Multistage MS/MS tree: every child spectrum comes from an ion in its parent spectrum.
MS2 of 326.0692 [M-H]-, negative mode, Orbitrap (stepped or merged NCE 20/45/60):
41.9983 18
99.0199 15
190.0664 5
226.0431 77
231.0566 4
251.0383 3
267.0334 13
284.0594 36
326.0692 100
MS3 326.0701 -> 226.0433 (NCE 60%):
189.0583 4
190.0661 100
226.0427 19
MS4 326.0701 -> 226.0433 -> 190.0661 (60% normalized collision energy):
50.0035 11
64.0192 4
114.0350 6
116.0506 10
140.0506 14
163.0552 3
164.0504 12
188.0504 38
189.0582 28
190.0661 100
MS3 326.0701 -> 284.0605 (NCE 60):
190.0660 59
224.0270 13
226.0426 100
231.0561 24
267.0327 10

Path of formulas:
C17H13ClN3O2- -(C3H4N2O2)-> C14H9ClN- -(ClH)-> C14H8N-
C17H13ClN3O2- -(C2H2O)-> C15H11ClN3O-
Question: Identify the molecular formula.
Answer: C17H14ClN3O2
Question: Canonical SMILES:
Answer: CC(=O)NNC(=O)c1[nH]c2ccc(Cl)cc2c1-c1ccccc1
Question: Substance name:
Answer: N'-acetyl-5-chloro-3-phenyl-1H-indole-2-carbohydrazide
